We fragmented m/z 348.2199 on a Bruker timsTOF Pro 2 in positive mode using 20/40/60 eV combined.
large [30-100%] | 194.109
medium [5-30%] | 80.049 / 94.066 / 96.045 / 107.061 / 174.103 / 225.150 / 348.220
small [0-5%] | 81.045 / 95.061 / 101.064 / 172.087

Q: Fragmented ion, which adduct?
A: [M+H]+
Q: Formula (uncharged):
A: C18H26FN5O
Q: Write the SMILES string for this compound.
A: CCc1noc(C)c1CN(C)CC1CC(F)CN1Cc1ncccn1
